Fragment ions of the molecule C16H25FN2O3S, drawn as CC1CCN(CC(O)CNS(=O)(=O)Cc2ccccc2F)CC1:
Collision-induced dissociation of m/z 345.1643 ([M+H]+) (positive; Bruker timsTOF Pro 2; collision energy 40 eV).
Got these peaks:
345.163|5.6,182.098|2.1,156.139|6.8,142.123|4.5,
138.128|9.6,126.128|4.4,112.112|35.1,109.045|100.0,
83.029|3.0
